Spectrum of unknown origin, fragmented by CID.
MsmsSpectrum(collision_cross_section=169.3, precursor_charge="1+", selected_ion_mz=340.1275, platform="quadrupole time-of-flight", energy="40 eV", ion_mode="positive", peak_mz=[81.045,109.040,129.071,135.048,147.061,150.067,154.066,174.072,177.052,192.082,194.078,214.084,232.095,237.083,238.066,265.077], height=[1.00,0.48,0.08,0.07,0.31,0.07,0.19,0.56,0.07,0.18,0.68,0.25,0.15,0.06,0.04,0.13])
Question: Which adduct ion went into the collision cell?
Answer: [M+H]+
Question: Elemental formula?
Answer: C16H16F3N3O2
Question: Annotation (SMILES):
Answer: O=C(Cc1ccn[nH]1)N1CC(O)CC1c1ccccc1C(F)(F)F
Question: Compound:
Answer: 1-{4-hydroxy-2-[2-(trifluoromethyl)phenyl]pyrrolidin-1-yl}-2-(1H-pyrazol-5-yl)ethan-1-one
